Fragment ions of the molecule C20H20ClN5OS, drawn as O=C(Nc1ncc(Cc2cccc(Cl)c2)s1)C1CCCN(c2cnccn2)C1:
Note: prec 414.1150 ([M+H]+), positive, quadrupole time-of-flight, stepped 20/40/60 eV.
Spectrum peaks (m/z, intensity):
108.0562 (21)(C5H6N3+) 122.0716 (5)(C6H8N3+) 134.0717 (22)(C7H8N3+) 162.1032 (96)(C9H12N3+) 190.0981 (100)(C10H12N3O+) 225.0255 (14)(C10H10ClN2S+)
414.1160 (37)(C20H21ClN5OS+)
CCS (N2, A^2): 197.5
